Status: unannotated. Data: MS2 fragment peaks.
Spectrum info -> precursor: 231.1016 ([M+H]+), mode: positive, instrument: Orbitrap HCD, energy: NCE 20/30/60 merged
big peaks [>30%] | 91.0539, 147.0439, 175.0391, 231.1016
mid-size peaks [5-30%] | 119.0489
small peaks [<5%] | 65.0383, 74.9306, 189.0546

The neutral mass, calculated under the [M+H]+ assumption, is 231.1016 - 1.0073 = 230.0943 Da.
Got 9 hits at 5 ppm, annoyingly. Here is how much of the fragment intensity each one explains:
C14H14O3 +0.1 ppm, 98%
C5H16FN4O3P -0.4 ppm, 97%
C12H16F2S +1.1 ppm, 71%
C7H14N6OS -2.9 ppm, 71%
C14H14O3 was retained as the molecular formula: +0.1 ppm, RDBE 8, best fragment agreement.
Peak-by-peak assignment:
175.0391 C10H7O3+, loss of C4H8
147.0439 C9H7O2+, loss of C5H8O
119.0489 C8H7O+, loss of C6H8O2
91.0539 C7H7+, loss of C7H8O3; benzyl/tropylium
Cleavage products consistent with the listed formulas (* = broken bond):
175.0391 *Cc1c(O*)ccc2ccc(=O)oc12
147.0439 *c1ccc2ccc(=O)oc2c1*
It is Dihydroseselin, C14H14O3; SMILES string CC1(C)CCc2c(ccc3ccc(=O)oc23)O1.
Class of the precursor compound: Coumarins and derivatives
